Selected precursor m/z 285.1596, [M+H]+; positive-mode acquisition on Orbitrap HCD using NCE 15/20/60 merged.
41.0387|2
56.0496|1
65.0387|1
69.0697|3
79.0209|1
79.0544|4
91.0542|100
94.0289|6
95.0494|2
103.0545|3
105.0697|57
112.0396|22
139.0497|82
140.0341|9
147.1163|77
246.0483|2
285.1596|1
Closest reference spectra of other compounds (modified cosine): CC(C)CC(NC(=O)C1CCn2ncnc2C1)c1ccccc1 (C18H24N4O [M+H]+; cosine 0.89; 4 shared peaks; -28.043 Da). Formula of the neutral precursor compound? C17H20N2O2. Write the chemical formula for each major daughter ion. 147.1163 C11H15+; 139.0497 C6H7N2O2+; 94.0289 C5H4NO+; 91.0542 C7H7+; 79.0544 C6H7+. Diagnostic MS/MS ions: 91.0542 = benzyl/tropylium. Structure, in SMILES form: CC(C)(C)C(NC(=O)c1cccc(=O)[nH]1)c1ccccc1.
